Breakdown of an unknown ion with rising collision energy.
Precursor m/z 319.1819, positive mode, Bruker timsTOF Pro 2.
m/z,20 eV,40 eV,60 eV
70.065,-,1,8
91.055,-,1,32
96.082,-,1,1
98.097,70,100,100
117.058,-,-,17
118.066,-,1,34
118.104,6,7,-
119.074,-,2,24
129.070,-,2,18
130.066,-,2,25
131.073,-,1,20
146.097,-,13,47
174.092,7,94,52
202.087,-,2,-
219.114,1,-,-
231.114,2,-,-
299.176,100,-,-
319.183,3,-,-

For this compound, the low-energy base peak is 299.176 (C18H23N2O2+) and the high-energy base peak is 98.097 (C6H12N+).
Precursor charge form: [M+H]+
What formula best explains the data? C18H23FN2O2
Substance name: 1-{3-[2-(3-fluoro-3-methylpiperidin-1-yl)-2-oxoethyl]phenyl}pyrrolidin-2-one
Canonical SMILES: CC1(F)CCCN(C(=O)Cc2cccc(N3CCCC3=O)c2)C1
